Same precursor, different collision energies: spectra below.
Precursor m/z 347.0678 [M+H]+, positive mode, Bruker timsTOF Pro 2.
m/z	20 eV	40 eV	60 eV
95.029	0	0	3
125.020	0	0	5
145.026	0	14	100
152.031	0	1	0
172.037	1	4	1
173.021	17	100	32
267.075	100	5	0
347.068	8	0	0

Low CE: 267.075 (C13H10F3N2O+) most intense. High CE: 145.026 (C7H4F3+) most intense.
1. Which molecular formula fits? C14H13F3N2O3S
2. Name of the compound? 5-[3-(difluoromethyl)-4-fluorophenyl]-3-(1-methanesulfonylcyclobutyl)-1,2,4-oxadiazole
3. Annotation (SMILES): CS(=O)(=O)C1(c2noc(-c3ccc(F)c(C(F)F)c3)n2)CCC1
